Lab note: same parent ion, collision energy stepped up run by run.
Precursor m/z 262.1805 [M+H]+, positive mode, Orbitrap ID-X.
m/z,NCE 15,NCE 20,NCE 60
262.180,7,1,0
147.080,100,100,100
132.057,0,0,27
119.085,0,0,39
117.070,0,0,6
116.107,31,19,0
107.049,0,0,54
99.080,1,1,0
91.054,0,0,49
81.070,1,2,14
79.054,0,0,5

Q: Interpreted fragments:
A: 147.080 C10H11O+; 132.057 C9H8O+; 119.085 C9H11+; 116.107 C6H14NO+; 107.049 C7H7O+; 91.054 C7H7+; 81.070 C6H9+
Q: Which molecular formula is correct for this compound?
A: C16H23NO2
Q: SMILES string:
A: Oc1ccc2c(c1)C(NC1CCC(O)CC1)CCC2
